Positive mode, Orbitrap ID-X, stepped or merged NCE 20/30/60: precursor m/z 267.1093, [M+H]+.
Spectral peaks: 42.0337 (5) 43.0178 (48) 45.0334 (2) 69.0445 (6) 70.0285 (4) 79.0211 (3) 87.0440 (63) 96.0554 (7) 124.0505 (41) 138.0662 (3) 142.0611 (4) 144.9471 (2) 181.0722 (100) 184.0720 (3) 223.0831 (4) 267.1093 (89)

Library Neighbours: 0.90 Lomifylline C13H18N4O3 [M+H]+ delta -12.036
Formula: C11H14N4O4
Fragments: 223.0831 C9H11N4O3+, 181.0722 C7H9N4O2+, 87.0440 C4H7O2+, 43.0178 C2H3O+
Rdbe: 7
Class: Organoheterocyclic compounds > Imidazopyrimidines > Purines and purine derivatives
Smiles: Cn1c(=O)c2c(ncn2CC2OCCO2)n(C)c1=O
Name: Doxofylline
